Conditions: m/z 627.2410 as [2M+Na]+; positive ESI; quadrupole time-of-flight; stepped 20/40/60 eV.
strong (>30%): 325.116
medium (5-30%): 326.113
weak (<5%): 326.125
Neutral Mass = 302.1267
Formula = C16H18N2O4
Fragments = 325.116 C16H18N2NaO4+
